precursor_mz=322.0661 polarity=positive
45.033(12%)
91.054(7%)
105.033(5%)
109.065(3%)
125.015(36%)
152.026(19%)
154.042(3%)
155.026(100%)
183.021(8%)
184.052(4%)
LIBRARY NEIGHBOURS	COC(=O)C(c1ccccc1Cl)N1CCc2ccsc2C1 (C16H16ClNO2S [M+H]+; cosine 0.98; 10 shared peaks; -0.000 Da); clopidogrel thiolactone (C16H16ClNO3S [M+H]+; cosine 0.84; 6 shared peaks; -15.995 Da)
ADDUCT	[M+H]+
NEUTRAL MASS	321.0590
CANDIDATE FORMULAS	C16H16ClNO2S (-0.6 ppm), C14H10ClF2N5 (-1.4 ppm), C12H14F3N3S2 (+2.2 ppm); 37 CHNOPSFCl formulas within 5 ppm
FORMULA	C16H16ClNO2S
CLASS	Amino acids, peptides, and analogues
SMILES	COC(=O)C(c1ccccc1Cl)N1CCc2sccc2C1
NAME	clopidogrel
INSTRUMENT	Orbitrap ID-X
COLLISION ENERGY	60% (normalized)
